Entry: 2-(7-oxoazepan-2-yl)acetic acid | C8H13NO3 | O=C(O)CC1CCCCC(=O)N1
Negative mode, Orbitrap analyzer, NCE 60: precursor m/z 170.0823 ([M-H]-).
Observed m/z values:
mz = np.array([41.003,41.998,58.029])
intensity = np.array([9,100,38])
